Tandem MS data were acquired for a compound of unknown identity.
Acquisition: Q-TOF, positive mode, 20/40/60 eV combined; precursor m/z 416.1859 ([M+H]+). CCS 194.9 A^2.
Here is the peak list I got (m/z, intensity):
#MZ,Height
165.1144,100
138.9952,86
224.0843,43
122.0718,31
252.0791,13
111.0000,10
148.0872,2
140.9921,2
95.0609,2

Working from [M+H]+: M = 416.1859 - 1.0073 = 415.1786 Da.
111 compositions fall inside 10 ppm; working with C21H26ClN5O2 (+2.7 ppm; RDBE 11).
Subformula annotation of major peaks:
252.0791 C13H15ClNO2+, loss of C8H12N4
224.0843 C12H15ClNO+, loss of C9H12N4O
165.1144 C8H13N4+, loss of C13H14ClNO2
138.9952 C7H4ClO+, loss of C14H23N5O
122.0718 C6H8N3+, loss of C15H19ClN2O2
111.0000 C6H4Cl+, loss of C15H23N5O2
Fragment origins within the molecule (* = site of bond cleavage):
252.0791 *C(=O)C(NC(=O)c1ccc(Cl)cc1)C(C)CC
224.0843 *C(NC(=O)c1ccc(Cl)cc1)C(C)CC
165.1144 *N1CCN(c2cnccn2)CC1
138.9952 *C(=O)c1ccc(Cl)cc1
The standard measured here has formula C21H26ClN5O2 and structure CCC(C)C(NC(=O)c1ccc(Cl)cc1)C(=O)N1CCN(c2cnccn2)CC1.
